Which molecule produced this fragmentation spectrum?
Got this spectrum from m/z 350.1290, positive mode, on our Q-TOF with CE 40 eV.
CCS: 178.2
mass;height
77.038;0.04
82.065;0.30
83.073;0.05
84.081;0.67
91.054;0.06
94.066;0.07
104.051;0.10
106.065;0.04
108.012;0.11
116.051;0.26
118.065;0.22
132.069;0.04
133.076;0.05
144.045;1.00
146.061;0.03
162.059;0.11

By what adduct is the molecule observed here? [M+H]+
Chemical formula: C15H19N5O3S
Elucidated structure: C1CN(S(C)(=O)=O)CCC1NC(=O)c1cn(-c2ccccc2)nn1
